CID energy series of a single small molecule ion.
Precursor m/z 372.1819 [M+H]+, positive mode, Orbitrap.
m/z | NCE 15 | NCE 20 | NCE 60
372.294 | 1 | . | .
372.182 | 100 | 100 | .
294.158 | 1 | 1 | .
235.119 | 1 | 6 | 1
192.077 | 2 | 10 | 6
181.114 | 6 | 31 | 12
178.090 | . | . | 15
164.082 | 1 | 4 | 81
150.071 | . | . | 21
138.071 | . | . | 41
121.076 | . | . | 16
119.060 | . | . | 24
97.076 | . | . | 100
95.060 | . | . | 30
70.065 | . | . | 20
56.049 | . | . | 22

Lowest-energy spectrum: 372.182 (C19H23FN5O2+) on top. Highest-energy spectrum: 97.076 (C5H9N2+) on top.
Base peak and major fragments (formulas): 192.077 C9H10N3O2+, 181.114 C10H14FN2+, 178.090 C10H11FN2+, 164.082 C8H10N3O+, 150.071 C9H9FN+, 138.071 C8H9FN+, 121.076 C7H9N2+, 119.060 C7H7N2+
Best-fit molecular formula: C19H22FN5O2
Propose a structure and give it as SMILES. O=C1NCCCc2nn(CC(=O)N3CCN(c4ccccc4F)CC3)cc21
